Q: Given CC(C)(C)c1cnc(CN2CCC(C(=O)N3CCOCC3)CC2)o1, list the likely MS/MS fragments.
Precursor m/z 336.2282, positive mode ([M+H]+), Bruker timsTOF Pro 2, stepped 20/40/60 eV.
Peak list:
211.1450 100 "C11H19N2O2+"
336.2290 100 "C18H30N3O3+"
96.0810 45 "C6H10N+"
249.1605 22 "C14H21N2O2+"
182.1183 19 "C10H16NO2+"
126.0918 14 "C7H12NO+"
168.1025 10 "C9H14NO2+"
138.0917 9 "C8H12NO+"
CCS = 188.7
